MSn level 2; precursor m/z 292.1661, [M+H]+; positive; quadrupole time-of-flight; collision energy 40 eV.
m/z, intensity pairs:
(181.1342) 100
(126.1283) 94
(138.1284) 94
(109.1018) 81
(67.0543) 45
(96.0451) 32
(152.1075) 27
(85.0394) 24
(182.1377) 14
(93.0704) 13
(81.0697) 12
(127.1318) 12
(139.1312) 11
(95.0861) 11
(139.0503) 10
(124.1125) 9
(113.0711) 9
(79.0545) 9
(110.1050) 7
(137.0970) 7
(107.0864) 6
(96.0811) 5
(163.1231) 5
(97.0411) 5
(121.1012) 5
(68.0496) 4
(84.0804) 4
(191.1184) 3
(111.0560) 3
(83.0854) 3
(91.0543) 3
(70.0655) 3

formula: C15H21N3O3
smiles: Cc1cc(CN2C(=O)NC3(CCCCCCC3)C2=O)no1
